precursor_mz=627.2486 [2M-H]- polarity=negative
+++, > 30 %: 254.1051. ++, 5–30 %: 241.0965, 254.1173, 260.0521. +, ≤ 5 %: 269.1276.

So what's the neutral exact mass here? 314.1267
Write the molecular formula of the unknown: C17H18N2O4
Fragment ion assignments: 269.1276 C16H17N2O2-; 254.1173 C16H16NO2-; 241.0965 C14H13N2O2-
Annotated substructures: carboxylic acid, phenol, methoxy, benzene ring, pyrimidine
What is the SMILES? COc1ccc(C=Cc2ncc(C(=O)O)c(C(C)C)n2)cc1O
MS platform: Bruker timsTOF Pro 2
Energy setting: 60 eV
CCS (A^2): 252.3
